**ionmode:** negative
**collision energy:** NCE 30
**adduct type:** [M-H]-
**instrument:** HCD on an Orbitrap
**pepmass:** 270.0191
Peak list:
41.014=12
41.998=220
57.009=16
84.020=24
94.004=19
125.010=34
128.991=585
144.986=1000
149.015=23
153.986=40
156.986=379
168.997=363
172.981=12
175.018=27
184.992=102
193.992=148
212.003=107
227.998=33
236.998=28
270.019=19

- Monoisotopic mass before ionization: 271.0272
- Possible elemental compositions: C7H11F2N3O2S2 (+1.1 ppm), C15H7F2NS (-1.3 ppm), C8H11ClFNO6 (+1.8 ppm), C9H7ClFN5O2 (-3.2 ppm); 18 CHNOPSFCl formulas within 5 ppm
- Which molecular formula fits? C9H7ClFN5O2
- Molecular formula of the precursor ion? C9H6ClFN5O2-
- Fragment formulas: 193.992 C8H2ClFN3-; 184.992 C7H3ClFN2O-; 168.997 C7H3ClFN2-; 153.986 C7H2ClFN-; 128.991 C6H3ClF-; 125.010 C3HN4O2-; 41.998 CNO-
- Can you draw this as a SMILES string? Nc1nonc1C(=Nc1ccc(F)c(Cl)c1)NO
